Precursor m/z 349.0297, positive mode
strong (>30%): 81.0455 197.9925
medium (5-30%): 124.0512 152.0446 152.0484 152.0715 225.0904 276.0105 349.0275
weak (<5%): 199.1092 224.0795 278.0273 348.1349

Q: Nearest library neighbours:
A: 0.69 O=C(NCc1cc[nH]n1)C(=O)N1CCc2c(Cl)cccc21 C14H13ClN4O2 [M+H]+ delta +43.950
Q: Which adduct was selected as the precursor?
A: [M+H]+
Q: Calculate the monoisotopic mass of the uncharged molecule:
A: 348.0222
Q: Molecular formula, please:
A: C14H13BrN4O2
Q: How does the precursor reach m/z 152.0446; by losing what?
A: C8H8BrN
Q: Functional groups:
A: amide; benzene ring; pyrazole; aryl bromide
Q: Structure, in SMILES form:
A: O=C(NCc1cc[nH]n1)C(=O)N1CCc2ccc(Br)cc21
Q: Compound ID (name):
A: 2-(6-bromo-2,3-dihydro-1H-indol-1-yl)-2-oxo-N-[(1H-pyrazol-3-yl)methyl]acetamide
Q: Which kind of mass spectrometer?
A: Bruker timsTOF Pro 2
Q: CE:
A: 20 eV
Q: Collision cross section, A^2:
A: 177.3
